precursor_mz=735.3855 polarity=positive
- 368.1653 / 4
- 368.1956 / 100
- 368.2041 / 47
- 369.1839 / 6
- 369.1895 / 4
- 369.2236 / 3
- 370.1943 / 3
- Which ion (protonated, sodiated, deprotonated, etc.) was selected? [2M+H]+
- Give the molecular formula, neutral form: C21H25N3O3
- What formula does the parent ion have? C42H51N6O6+
- Rings/DBs: 11
- MS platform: Bruker timsTOF Pro 2
- CE: 20 eV
